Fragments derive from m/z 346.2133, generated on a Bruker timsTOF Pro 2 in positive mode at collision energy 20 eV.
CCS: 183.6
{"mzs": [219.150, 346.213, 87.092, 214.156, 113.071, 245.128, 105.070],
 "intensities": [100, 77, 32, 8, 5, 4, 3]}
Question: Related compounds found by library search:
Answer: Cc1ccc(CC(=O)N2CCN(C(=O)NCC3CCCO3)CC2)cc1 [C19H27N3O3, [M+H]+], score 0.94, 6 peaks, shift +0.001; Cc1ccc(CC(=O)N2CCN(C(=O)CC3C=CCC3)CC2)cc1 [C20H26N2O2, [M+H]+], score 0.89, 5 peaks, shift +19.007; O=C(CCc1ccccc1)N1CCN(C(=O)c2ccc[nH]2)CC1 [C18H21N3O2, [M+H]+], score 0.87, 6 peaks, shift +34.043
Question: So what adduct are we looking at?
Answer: [M+H]+
Question: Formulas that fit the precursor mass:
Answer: C19H27N3O3 (+2.3 ppm), C16H31N3O3S (-7.5 ppm), C24H27NO (-9.4 ppm); 26 CHNOPSFCl formulas within 10 ppm
Question: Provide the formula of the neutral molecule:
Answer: C19H27N3O3
Question: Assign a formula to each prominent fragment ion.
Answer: 245.128 C14H17N2O2+, 219.150 C13H19N2O+, 214.156 C10H20N3O2+, 113.071 C5H9N2O+, 87.092 C4H11N2+
Question: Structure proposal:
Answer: Cc1ccccc1CC(=O)N1CCN(C(=O)NCC2CCCO2)CC1
